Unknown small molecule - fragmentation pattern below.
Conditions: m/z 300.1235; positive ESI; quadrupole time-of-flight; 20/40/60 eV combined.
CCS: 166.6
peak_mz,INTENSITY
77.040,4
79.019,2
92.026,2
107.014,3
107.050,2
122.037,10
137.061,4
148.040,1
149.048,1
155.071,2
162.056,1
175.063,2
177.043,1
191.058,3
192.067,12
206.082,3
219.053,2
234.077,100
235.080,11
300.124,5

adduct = [M+H]+
fragments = 234.077 C12H12NO4+, 206.082 C11H12NO3+, 192.067 C10H10NO3+, 191.058 C10H9NO3+, 137.061 C8H9O2+, 122.037 C7H6O2+, 77.040 C6H5+
diagnostic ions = 77.040 = phenyl
formula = C17H17NO4
groups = imide; methoxy; benzene ring
smiles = COc1cc(OC)cc(N2C(=O)C3C4C=CC(C4)C3C2=O)c1
name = 4-(3,5-dimethoxyphenyl)-4-azatricyclo[5.2.1.0,2,6]dec-8-ene-3,5-dione
